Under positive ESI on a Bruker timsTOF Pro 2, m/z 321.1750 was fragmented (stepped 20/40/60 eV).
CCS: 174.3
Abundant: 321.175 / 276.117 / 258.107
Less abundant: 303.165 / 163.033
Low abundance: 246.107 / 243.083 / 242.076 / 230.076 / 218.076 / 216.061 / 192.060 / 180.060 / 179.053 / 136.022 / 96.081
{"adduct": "[M+H]+", "formula": "C16H24N4OS", "smiles": "Cc1sc2ncnc(N3CCCC(O)(CN(C)C)C3)c2c1C", "name": "3-[(dimethylamino)methyl]-1-{5,6-dimethylthieno[2,3-d]pyrimidin-4-yl}piperidin-3-ol"}
